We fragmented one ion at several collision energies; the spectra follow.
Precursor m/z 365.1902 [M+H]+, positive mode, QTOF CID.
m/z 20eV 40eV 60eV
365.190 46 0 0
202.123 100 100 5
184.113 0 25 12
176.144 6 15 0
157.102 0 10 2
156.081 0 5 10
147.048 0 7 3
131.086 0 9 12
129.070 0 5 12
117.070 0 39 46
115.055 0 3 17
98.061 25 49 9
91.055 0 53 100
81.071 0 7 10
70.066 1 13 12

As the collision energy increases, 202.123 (C13H16NO+) gives way to 91.055 (C7H7+) as the dominant ion.
formula	C19H28N2O3S
smiles	C(CC1CCCN1C(=O)NCC1CCS(=O)(=O)CC1)c1ccccc1
